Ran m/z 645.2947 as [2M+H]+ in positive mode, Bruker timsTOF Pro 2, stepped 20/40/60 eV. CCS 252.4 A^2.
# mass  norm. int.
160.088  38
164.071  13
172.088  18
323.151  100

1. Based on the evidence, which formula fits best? C18H18N4O2
2. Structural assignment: Cn1c(CNc2cccc3c2OCCO3)nnc1-c1ccccc1
